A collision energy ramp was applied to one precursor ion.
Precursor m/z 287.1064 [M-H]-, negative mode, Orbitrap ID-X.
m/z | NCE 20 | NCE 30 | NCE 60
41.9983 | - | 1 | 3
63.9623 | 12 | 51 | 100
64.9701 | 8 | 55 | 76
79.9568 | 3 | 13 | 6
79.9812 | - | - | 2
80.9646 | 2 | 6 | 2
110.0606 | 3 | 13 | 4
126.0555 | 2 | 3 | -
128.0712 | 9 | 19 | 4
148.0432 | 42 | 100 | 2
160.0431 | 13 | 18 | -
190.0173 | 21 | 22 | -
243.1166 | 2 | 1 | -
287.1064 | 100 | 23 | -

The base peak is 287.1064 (C12H19N2O4S-) when the collision energy is low and 63.9623 (O2S-) when it is high.
Assign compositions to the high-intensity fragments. 190.0173 C6H8NO4S-; 160.0431 C6H10NO2S-; 148.0432 C5H10NO2S-; 128.0712 C6H10NO2-; 110.0606 C6H8NO-; 79.9568 O3S-; 64.9701 HO2S-; 63.9623 O2S-
What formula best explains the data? C12H20N2O4S
Structure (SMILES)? C=CCN(CC=C)S(=O)(=O)N1CCC(C(=O)O)CC1
